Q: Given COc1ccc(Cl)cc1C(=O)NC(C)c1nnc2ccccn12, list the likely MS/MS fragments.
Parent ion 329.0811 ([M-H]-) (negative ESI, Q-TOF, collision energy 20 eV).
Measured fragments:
187.061 100
329.081 74
118.041 17
111.001 16
172.038 14
144.056 3
CCS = 175.4
